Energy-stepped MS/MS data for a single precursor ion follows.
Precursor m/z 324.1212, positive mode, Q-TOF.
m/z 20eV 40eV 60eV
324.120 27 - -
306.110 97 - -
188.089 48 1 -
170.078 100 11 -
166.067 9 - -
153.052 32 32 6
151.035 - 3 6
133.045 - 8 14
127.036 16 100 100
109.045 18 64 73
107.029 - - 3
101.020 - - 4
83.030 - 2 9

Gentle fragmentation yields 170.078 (C9H10F2N+) as the main ion, while stronger fragmentation makes 127.036 (C7H5F2+) the main ion.
adduct: [M+H]+
fragments: 306.110 C17H15F3NO+, 188.089 C9H12F2NO+, 170.078 C9H10F2N+, 153.052 C9H7F2+, 133.045 C9H6F+, 127.036 C7H5F2+, 109.045 C7H6F+
formula: C17H16F3NO2
name: N-[3-(2,4-difluorophenyl)-2-hydroxypropyl]-2-(2-fluorophenyl)acetamide
smiles: O=C(Cc1ccccc1F)NCC(O)Cc1ccc(F)cc1F
